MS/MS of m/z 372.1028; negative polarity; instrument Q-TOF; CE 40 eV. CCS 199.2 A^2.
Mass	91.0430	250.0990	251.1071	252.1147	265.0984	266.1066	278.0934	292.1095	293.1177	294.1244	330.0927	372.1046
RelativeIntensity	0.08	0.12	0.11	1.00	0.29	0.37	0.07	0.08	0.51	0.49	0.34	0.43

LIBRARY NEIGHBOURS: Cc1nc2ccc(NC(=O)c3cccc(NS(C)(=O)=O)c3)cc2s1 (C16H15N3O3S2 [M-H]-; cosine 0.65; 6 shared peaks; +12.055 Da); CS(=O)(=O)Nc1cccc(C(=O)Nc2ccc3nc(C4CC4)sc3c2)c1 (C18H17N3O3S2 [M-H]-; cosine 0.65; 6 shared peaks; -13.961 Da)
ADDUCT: [M-H]-
FORMULA: C18H19N3O4S
SMILES: CC(=O)N1CCc2cc(NC(=O)c3cccc(NS(C)(=O)=O)c3)ccc21
NAME: N-(1-acetyl-2,3-dihydro-1H-indol-5-yl)-3-methanesulfonamidobenzamide
